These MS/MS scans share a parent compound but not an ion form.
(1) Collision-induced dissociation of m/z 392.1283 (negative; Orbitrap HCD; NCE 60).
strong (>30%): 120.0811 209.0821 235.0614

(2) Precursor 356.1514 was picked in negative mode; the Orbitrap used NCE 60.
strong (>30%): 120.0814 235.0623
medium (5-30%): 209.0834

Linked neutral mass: 357.1589 from 392.1283 as [M+Cl]-; 357.1587 from 356.1514 as [M-H]-
Question: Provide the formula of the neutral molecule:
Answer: C21H19N5O
Question: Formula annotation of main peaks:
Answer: from the [M-H]- precursor, 235.0623 C13H7N4O-; 209.0834 C12H9N4-; 120.0814 C8H10N-
Question: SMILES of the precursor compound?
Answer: Cc1ccc(NC(=O)Nc2c(-c3ccncc3)nc3ccccn23)cc1C
Question: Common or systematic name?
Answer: 1-(3,4-DIMETHYLPHENYL)-3-[2-(PYRIDIN-4-YL)IMIDAZO[1,2-A]PYRIDIN-3-YL]UREA
